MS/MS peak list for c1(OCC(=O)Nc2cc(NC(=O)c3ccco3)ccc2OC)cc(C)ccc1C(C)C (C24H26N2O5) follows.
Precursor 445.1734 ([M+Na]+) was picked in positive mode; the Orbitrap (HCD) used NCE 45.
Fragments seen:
(225.064 34) C11H10N2NaO2+
(253.058 36) C12H10N2NaO3+
(254.066 100) C12H11N2NaO3+
(296.075 11)
